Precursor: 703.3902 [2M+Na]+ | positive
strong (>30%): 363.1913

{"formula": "C18H24N6O", "rdbe": "10", "instrument": "Bruker timsTOF Pro 2", "collision_energy": "40 eV", "ccs": "249.8"}
